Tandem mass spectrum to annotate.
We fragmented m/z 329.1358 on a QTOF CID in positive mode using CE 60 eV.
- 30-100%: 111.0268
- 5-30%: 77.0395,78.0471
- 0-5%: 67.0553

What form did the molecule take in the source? [M+H]+. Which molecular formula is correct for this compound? C15H24N2O2S2. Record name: 4-{1-[(5-methylthiophen-2-yl)methyl]piperidin-4-yl}-1lambda6-thiomorpholine-1,1-dione. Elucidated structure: c1(C)ccc(CN2CCC(N3CCS(=O)(=O)CC3)CC2)s1.
